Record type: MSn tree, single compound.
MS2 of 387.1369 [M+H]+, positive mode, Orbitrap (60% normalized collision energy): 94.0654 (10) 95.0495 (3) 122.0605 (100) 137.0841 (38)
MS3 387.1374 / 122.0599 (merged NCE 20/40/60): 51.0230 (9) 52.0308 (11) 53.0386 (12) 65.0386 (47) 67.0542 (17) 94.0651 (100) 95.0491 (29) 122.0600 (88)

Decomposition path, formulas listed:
C20H23N2O4S+, minus C13H15NO3S gives C7H8NO+
Formula	C20H22N2O4S
Smiles	COc1ccccc1N(C)S(=O)(=O)c1ccc2c(c1)N(C(=O)C1CC1)CC2
